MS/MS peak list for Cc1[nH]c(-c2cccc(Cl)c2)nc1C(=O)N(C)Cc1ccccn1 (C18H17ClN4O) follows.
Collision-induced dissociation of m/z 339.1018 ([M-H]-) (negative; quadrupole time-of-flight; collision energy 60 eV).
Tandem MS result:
# Product m/z,norm. int.
190.030,100
219.030,12
211.075,8
191.042,6
269.085,4
155.060,3
